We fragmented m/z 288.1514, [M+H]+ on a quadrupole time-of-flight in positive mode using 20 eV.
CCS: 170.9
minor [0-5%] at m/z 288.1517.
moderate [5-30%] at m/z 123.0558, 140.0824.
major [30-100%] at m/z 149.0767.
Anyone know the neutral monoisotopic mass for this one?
287.1434
Composition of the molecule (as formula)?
C16H18FN3O
Double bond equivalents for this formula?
9
Structure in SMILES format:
O=C(CCn1cccn1)NC1CCCc2cc(F)ccc21
